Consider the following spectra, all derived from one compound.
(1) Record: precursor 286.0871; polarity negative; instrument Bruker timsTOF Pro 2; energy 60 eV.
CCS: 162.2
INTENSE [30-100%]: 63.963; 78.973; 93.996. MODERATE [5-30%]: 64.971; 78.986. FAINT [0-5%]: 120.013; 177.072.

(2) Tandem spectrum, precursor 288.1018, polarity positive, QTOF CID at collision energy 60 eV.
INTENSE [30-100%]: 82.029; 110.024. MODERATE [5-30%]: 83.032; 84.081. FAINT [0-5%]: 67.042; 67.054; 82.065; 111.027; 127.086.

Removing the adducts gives 287.0944 from 286.0871 as [M-H]-; 287.0945 from 288.1018 as [M+H]+.
What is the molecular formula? C11H17N3O4S. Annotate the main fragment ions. from the [M+H]+ precursor, 110.024 C5H4NO2+, 84.081 C5H10N+, 82.029 C4H4NO+. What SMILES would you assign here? Cc1cc(C(=O)N2CCCC(NS(C)(=O)=O)C2)on1.
